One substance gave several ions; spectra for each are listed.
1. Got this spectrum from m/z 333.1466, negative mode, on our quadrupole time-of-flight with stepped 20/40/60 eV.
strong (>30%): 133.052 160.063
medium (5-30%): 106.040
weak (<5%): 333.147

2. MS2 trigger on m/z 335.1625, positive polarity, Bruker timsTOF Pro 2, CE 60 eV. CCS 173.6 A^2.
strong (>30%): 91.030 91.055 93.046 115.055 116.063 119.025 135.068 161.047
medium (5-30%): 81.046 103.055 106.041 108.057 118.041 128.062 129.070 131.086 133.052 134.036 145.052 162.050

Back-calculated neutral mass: 334.1539 from 333.1466 as [M-H]-, 334.1552 from 335.1625 as [M+H]+.
- Formula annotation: C18H18N6O
- Interpreted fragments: from the [M+H]+ precursor, 119.025 C6H3N2O+; 116.063 C9H8+; 115.055 C9H7+; 93.046 C5H5N2+; 91.055 C7H7+
- Annotated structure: O=C(NCc1ccc(C2CC2)cc1)Nc1cccnc1-n1cncn1
- Common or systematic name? 3-[(4-cyclopropylphenyl)methyl]-1-[2-(1H-1,2,4-triazol-1-yl)pyridin-3-yl]urea
